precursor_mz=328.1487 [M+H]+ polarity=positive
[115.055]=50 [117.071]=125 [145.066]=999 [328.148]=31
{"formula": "C18H21N3OS", "precursor_ion": "C18H22N3OS+", "fragments": "145.066 C10H9O+, 117.071 C9H9+, 115.055 C9H7+", "smiles": "O=C(Nc1nc(C2CCNCC2)cs1)c1ccc2c(c1)CCC2", "instrument": "Bruker timsTOF Pro 2", "collision_energy": "40 eV", "ccs": "185.7"}
